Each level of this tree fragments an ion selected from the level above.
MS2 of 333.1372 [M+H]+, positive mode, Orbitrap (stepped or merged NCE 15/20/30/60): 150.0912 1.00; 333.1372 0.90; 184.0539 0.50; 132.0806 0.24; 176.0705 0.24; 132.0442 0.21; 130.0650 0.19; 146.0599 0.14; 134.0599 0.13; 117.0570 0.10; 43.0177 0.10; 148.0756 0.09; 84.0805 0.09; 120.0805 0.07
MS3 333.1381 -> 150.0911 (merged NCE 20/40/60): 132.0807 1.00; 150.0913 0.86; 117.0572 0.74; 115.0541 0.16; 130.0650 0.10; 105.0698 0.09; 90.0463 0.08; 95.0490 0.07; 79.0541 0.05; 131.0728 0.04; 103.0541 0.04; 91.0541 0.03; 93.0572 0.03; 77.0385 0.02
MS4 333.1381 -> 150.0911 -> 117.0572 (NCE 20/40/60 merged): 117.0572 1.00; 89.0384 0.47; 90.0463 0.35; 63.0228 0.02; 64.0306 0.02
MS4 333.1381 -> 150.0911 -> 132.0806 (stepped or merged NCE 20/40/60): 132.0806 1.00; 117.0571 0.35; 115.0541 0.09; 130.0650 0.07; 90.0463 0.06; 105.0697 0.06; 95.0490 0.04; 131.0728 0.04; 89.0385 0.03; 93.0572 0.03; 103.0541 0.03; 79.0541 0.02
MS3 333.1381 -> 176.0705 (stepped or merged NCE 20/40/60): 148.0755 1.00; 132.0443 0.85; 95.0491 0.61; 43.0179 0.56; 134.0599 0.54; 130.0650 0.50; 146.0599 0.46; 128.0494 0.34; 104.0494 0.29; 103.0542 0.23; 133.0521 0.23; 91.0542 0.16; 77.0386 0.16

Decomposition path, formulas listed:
C16H21N4O2S+ -(C7H9N3OS)-> C9H12NO+ -(CH5O)-> C8H7N+
C16H21N4O2S+ -(C7H9N3OS)-> C9H12NO+ -(H2O)-> C9H10N+
C16H21N4O2S+ -(C6H11N3S)-> C10H10NO2+
{"formula": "C16H20N4O2S", "smiles": "CCCCc1nnc(NC(=O)N2CC(CO)c3ccccc32)s1"}
